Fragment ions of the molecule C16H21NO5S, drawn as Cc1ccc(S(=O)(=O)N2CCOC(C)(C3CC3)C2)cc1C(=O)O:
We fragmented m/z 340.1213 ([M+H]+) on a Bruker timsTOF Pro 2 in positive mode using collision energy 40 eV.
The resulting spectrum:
79.0551 109 C6H7+
81.0707 478 C6H9+
98.0600 181 C5H8NO+
108.0808 147 C7H10N+
110.0962 999 C7H12N+
123.0246 67
126.0916 936 C7H12NO+
135.0439 155 C8H7O2+
140.1059 239 C8H14NO+
